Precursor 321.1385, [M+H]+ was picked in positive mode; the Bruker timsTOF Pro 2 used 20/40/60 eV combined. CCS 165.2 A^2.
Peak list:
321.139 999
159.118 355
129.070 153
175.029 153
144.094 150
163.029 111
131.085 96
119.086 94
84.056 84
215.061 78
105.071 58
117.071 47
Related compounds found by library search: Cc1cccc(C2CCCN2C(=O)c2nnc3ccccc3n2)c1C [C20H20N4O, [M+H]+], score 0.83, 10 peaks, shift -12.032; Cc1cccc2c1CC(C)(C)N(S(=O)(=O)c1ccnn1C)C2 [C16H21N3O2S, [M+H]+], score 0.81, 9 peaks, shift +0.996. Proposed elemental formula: C15H20N4O2S. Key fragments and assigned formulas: 159.118 C12H15+; 144.094 C11H12+; 129.070 C10H9+. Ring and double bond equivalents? 8. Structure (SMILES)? Cc1ccc(C2CCN(S(=O)(=O)c3nncn3C)C2)c(C)c1. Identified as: 3-{[3-(2,4-dimethylphenyl)pyrrolidin-1-yl]sulfonyl}-4-methyl-4H-1,2,4-triazole.
